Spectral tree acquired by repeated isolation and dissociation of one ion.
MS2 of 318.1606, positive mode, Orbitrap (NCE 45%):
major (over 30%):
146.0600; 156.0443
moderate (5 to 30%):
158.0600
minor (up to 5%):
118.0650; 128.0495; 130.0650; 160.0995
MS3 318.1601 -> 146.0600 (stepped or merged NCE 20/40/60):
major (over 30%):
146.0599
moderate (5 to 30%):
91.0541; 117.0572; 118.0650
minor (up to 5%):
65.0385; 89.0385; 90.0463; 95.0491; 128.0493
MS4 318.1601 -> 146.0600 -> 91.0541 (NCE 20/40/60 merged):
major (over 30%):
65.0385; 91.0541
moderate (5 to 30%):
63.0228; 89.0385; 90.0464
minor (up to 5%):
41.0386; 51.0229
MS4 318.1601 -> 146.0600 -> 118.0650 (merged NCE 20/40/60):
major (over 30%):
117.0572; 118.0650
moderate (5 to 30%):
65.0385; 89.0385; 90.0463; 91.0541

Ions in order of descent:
C20H20N3O+ -(C11H12N2)-> C9H8NO+ -(C2HNO)-> C7H7+
C20H20N3O+ -(C11H12N2)-> C9H8NO+ -(CO)-> C8H8N+
Q: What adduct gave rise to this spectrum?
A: [M+H]+
Q: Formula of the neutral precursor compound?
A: C20H19N3O
Q: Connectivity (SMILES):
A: O=C(c1cncc2ccccc12)N1CCN(c2ccccc2)CC1
